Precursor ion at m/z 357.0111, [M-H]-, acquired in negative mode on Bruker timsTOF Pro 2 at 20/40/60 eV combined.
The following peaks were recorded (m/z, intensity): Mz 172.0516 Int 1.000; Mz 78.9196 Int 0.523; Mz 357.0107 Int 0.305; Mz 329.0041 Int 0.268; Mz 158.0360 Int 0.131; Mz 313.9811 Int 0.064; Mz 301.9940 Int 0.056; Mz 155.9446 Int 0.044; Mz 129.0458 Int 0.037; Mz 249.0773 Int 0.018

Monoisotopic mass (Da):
358.0178
Write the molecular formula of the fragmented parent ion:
C14H10BrN6O-
Fragment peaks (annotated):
155.9446 C5H3BrN-, 78.9196 Br-
Annotate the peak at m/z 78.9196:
Br-
Neutral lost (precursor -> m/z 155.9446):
C9H7N5O
Which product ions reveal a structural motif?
78.9196 = bromide
Best-fit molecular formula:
C14H11BrN6O
DBE:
12
Structural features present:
amide, benzene ring, pyridine, aryl bromide
What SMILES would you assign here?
Cc1ccc(NC(=O)c2cncc(Br)c2)cc1-n1cnnn1
Compound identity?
5-bromo-N-[4-methyl-3-(1H-1,2,3,4-tetrazol-1-yl)phenyl]pyridine-3-carboxamide
